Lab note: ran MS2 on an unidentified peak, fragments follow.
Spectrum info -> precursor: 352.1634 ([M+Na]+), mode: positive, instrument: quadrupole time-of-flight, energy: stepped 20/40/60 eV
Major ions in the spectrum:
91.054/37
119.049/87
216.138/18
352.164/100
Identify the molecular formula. C18H23N3O3
Annotated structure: COCc1nc(C2CCCCCN2C(=O)c2cccc(C)c2)no1
